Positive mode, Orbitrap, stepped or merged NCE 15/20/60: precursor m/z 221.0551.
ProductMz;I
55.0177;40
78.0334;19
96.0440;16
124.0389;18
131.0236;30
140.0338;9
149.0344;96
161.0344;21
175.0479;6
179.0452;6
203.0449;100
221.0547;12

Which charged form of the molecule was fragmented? [M+H]+
Which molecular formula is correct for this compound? C10H8N2O4
Key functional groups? carboxylic acid, imide, pyridine
Give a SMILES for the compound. O=C(O)CCN1C(=O)c2cccnc2C1=O
